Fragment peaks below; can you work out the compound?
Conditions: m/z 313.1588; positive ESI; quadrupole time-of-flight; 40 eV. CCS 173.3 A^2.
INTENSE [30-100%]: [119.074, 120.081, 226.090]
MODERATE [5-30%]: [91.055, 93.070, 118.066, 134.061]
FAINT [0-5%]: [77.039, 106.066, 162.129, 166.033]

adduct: [M+H]+
neutral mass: 312.1508
precursor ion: C15H25N2O3S+
fragments: 226.090 C11H16NO2S+, 120.081 C8H10N+, 119.074 C8H9N+, 118.066 C8H8N+, 91.055 C7H7+
neutral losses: C4H9NO (morpholine) to 226.090
diagnostic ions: 91.055 = benzyl/tropylium
formula: C15H24N2O3S
rdbe: 5
groups: tertiary amine; aniline nitrogen; sulfonamide; benzene ring; morpholine
smiles: CCCS(=O)(=O)Nc1cc(CN2CCOCC2)ccc1C
